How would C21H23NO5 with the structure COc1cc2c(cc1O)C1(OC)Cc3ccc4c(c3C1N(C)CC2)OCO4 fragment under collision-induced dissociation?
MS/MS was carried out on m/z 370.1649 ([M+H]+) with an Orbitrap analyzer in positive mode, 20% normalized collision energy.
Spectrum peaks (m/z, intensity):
370.1651 = 100 = C21H24NO5+
338.1389 = 60 = C20H20NO4+
307.0968 = 12 = C19H15O4+
339.1229 = 12 = C20H19O5+
277.0865 = 7 = C18H13O3+
191.0707 = 3 = C11H11O3+
309.1121 = 2 = C19H17O4+
